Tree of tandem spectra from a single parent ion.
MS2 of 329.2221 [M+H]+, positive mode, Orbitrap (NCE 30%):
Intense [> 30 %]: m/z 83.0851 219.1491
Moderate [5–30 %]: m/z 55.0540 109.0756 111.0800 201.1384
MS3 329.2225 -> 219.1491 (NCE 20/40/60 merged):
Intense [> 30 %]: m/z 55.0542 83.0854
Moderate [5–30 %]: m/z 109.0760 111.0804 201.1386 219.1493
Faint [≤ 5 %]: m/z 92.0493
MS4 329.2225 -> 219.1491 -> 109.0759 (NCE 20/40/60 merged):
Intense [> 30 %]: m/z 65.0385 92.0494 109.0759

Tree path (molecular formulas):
C20H29N2O2+ -(C7H10O)-> C13H19N2O+ -(C7H10O)-> C6H9N2+
FORMULA: C20H28N2O2
SMILES: O=C(Nc1ccccc1NC(=O)C1CCCCC1)C1CCCCC1
